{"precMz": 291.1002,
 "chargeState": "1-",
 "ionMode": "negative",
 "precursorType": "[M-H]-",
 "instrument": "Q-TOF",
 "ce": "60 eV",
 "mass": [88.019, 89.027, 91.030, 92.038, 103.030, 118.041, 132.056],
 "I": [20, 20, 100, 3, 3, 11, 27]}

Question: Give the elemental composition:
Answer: C15H12N6O
Question: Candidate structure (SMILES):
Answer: O=C(Nc1ccc2nccn2c1)c1ccc2nnc(C)n2c1
Question: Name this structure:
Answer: N-{imidazo[1,2-a]pyridin-6-yl}-3-methyl-[1,2,4]triazolo[4,3-a]pyridine-6-carboxamide
